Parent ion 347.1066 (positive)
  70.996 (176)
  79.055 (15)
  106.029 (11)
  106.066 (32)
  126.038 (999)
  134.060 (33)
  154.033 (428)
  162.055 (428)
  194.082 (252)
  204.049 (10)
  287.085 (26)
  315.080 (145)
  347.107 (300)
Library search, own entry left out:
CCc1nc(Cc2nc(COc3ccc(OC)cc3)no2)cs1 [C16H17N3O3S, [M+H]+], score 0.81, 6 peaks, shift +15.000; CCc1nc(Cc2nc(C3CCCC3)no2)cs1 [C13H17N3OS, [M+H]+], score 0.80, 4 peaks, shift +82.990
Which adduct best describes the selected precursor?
[M+H]+
What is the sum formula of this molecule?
C17H18N2O4S
Any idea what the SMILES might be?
CCc1nc(CC(=O)N2CCOc3c(C(=O)OC)cccc32)cs1
Instrument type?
Bruker timsTOF Pro 2
Collision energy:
stepped 20/40/60 eV
Collision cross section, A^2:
185.8
